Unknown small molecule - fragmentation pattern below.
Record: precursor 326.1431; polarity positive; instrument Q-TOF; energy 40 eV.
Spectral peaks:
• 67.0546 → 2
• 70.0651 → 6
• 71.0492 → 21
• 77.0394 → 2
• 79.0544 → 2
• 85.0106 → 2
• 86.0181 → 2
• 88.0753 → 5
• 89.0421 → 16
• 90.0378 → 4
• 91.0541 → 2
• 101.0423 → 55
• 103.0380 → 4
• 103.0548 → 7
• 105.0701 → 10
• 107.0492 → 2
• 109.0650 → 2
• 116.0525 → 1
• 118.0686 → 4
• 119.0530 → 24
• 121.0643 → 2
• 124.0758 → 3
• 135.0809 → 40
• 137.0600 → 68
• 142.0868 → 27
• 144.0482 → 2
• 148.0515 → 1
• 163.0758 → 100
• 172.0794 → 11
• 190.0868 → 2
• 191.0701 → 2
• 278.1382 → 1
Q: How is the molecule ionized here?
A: [M+H]+
Q: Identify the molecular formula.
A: C16H23NO4S
Q: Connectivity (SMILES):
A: COc1ccc2c(c1)OCC(C(=O)NC(CCO)CSC)C2
